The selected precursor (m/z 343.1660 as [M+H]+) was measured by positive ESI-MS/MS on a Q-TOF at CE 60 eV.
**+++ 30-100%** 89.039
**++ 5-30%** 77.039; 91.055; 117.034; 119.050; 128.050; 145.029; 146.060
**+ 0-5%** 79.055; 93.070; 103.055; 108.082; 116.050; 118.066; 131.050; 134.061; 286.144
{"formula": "C19H22N2O4", "smiles": "COC(=O)C1CN(C(=O)C2CNC(=O)c3ccccc32)CC1C1CC1"}
